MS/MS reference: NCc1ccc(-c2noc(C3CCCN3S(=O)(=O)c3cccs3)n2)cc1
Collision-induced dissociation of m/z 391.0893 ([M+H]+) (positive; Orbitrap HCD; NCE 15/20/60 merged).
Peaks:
<146.9575, 100> C4H3O2S2+
<216.0150, 78> C8H10NO2S2+
<244.1320, 43>
<98.9902, 27>
<374.0628, 9> C17H16N3O3S2+
<70.0652, 4> C4H8N+
<82.9952, 3> C4H3S+
<215.1294, 3> C12H15N4+
<146.0719, 2> C8H8N3+
<391.0894, 2> C17H19N4O3S2+
<55.0180, 2>
<362.0627, 2> C16H16N3O3S2+
